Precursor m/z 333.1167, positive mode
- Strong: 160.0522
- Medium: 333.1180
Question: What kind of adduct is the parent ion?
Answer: [M+H]+
Question: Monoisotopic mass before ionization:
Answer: 332.1085
Question: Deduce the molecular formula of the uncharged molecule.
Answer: C16H14F2N4O2
Question: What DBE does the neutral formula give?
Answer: 11
Question: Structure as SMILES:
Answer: Cc1nn2cccnc2c1C(=O)NCCOc1ccc(F)c(F)c1
Question: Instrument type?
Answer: Bruker timsTOF Pro 2
Question: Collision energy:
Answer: 20 eV
